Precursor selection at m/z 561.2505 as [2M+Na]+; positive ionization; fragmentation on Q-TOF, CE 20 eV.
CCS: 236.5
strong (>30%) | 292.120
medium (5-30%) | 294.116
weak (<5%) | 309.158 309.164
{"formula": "C11H19N5OS", "precursor_ion": "C22H38N10NaO2S2+", "fragments": "292.120 C11H19N5NaOS+"}
